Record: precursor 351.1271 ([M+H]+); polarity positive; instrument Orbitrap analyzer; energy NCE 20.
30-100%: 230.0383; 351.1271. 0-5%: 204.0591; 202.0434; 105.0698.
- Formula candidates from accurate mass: C19H18N4OS (-0.9 ppm), C11H20ClFN8S (-1.7 ppm), C9H24FN4O5PS (+2.6 ppm); 44 CHNOPSFCl formulas within 5 ppm
- Which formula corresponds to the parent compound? C19H18N4OS
- MS2 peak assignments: 230.0383 C11H8N3OS+, 204.0591 C10H10N3S+, 202.0434 C10H8N3S+, 105.0698 C8H9+
- Which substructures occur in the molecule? amide; thioether; benzene ring; pyridine
- Predicted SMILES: Cc1ccc(CNC(=O)CSc2ccc(-c3ccncc3)nn2)cc1
